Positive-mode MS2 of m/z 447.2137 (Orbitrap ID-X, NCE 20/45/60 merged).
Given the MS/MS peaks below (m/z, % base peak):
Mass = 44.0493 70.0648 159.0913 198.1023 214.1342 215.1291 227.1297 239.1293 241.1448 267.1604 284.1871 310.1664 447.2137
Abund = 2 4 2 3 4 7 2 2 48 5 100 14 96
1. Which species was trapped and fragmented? [M+H]+
2. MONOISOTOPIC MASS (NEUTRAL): 446.2066
3. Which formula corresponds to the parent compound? C24H26N6O3
4. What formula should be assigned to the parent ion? C24H27N6O3+
5. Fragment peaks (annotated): 310.1664 C17H20N5O+; 284.1871 C16H22N5+; 267.1604 C16H19N4+; 241.1448 C14H17N4+; 215.1291 C12H15N4+
6. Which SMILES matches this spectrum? Cc1ccc(Nc2nc(C)cc(N3CCN(C(=O)Nc4ccc5c(c4)OCO5)CC3)n2)cc1
7. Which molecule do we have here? N-(2H-1,3-BENZODIOXOL-5-YL)-4-{6-METHYL-2-[(4-METHYLPHENYL)AMINO]PYRIMIDIN-4-YL}PIPERAZINE-1-CARBOXAMIDE
